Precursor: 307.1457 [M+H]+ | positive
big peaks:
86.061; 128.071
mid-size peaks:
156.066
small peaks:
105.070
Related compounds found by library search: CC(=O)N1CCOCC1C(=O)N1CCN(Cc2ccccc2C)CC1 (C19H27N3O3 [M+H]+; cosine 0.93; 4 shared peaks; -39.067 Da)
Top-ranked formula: C16H19FN2O3
What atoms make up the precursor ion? C16H20FN2O3+
Give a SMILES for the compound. CC(=O)N1CCOCC1C(=O)Nc1ccc(C2CC2)c(F)c1
Instrument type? Bruker timsTOF Pro 2
Which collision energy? 40 eV
Collision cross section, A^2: 165.8
